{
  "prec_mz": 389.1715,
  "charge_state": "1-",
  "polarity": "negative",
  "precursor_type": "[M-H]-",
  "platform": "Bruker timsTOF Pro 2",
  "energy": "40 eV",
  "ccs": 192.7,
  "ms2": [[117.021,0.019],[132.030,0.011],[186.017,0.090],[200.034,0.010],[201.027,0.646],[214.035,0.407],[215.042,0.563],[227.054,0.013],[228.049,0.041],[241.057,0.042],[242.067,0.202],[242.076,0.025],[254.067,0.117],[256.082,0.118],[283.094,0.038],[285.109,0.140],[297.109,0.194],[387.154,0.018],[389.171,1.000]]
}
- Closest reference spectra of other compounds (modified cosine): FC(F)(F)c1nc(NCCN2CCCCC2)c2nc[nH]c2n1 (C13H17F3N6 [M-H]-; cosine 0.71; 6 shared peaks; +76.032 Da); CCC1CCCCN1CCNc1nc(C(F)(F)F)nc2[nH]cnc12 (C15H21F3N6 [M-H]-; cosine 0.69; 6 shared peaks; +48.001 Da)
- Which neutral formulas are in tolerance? C19H21F3N6 (+2.0 ppm), C13H26N8O4S (-2.6 ppm), C18H31ClF4S (+4.3 ppm); 106 CHNOPSFCl formulas within 10 ppm
- What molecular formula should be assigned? C19H21F3N6
- What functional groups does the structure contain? tertiary amine, benzene ring, pyrrolidine, imidazole, pyrimidine, trifluoromethyl
- Please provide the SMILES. FC(F)(F)c1nc(NCC2CCN(CCc3ccccc3)C2)c2nc[nH]c2n1
